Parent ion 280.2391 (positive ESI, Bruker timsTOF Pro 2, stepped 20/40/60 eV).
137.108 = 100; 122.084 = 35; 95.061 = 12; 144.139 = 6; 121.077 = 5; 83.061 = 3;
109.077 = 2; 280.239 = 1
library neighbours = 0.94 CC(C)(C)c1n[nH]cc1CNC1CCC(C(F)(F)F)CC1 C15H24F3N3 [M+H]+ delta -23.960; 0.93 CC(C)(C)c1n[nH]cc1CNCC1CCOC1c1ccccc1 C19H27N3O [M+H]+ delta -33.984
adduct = [M+H]+
neutral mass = 279.2311
candidate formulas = C13H30FN3O2 (-1.4 ppm), C16H29N3O (+2.7 ppm), C9H26FN9 (+8.2 ppm)
formula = C16H29N3O
precursor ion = C16H30N3O+
fragments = 144.139 C8H18NO+, 137.108 C8H13N2+, 122.084 C7H10N2+, 121.077 C7H9N2+, 95.061 C5H7N2+
groups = secondary amine, pyrazole
smiles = CC(C)C1OCCC1CNCc1c[nH]nc1C(C)(C)C
